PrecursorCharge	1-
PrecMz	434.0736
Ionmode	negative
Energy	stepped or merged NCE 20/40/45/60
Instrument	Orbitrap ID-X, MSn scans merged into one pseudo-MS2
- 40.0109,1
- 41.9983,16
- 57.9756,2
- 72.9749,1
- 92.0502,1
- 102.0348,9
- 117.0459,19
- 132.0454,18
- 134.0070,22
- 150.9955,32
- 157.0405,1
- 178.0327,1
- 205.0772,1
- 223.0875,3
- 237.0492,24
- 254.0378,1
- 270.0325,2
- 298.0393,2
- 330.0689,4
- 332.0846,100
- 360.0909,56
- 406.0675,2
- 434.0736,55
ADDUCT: [M-H]-
FORMULA: C23H18ClN3O2S
FRAGMENTS: 360.0909 C21H15ClN3O-, 237.0492 C14H9N2S-, 223.0875 C14H11N2O-, 134.0070 C7H4NS-, 132.0454 C8H6NO-, 117.0459 C7H5N2-, 102.0348 C7H4N-, 41.9983 CNO-
RDBE: 16
SMILES: c1cc(N2C(=O)CSC2c2ccccc2)ccc1C(=O)NN=Cc1ccc(Cl)cc1
